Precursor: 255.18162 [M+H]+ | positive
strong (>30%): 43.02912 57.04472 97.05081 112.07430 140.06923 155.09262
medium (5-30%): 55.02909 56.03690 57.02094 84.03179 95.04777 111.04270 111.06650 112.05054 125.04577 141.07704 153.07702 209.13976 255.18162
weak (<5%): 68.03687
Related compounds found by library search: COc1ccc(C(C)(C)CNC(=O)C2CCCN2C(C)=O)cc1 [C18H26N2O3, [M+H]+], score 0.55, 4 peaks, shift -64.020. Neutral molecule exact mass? 254.1743. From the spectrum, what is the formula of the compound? C12H22N4O2. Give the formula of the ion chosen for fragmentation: C12H23N4O2+. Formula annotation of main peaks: 209.13976 C10H17N4O+; 155.09262 C6H11N4O+; 140.06923 C5H8N4O+; 112.07430 C4H8N4+; 57.02094 C2H3NO+. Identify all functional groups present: alcohol; methoxy; pyrimidine. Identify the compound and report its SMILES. N(C)c1ncc(OC)c(NC(CO)CCCC)n1. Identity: Interferon receptor agonist. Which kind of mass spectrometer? Orbitrap ID-X, MSn scans merged into one pseudo-MS2. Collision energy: NCE 20/40/45/60 merged.
